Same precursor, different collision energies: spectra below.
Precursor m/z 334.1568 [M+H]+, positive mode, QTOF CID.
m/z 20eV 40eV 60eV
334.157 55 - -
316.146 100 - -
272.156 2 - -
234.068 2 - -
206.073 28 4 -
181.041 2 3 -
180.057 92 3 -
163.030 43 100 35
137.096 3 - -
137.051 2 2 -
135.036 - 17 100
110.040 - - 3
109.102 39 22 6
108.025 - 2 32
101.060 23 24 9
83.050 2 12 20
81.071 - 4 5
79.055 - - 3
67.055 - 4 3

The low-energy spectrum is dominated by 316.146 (C17H19FN3O2+), the high-energy spectrum by 135.036 (C7H4FN2+).
1. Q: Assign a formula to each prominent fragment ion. 316.146 C17H19FN3O2+; 206.073 C10H9FN3O+; 180.057 C8H7FN3O+; 163.030 C8H4FN2O+; 135.036 C7H4FN2+; 109.102 C8H13+; 101.060 C5H9O2+; 83.050 C5H7O+
2. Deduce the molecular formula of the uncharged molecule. C17H20FN3O3
3. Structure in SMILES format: CC(NC(=O)c1ncc2c(F)cccn12)C1CC(C(=O)O)C1(C)C
